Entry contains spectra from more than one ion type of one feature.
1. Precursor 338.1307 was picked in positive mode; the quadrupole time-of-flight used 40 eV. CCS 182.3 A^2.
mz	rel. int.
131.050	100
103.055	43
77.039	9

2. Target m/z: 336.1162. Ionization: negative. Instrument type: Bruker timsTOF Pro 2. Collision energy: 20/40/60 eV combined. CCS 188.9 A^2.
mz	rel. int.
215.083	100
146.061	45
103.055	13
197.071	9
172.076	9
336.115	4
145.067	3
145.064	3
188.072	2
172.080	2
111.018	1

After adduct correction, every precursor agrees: 337.1234 from 338.1307 as [M+H]+; 337.1235 from 336.1162 as [M-H]-.
{"formula": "C19H16FN3O2", "fragments": "from the [M-H]- precursor, 172.076 C11H10NO-, 146.061 C9H8NO-, 103.055 C8H7-", "smiles": "C=Cc1ccc(C(=O)NC(C)c2nc(-c3cccc(F)c3)no2)cc1"}
